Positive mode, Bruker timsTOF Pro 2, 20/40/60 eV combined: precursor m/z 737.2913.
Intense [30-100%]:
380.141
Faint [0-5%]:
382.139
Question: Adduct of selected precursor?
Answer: [2M+Na]+
Question: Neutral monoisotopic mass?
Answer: 357.1511
Question: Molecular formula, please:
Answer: C19H23N3O2S
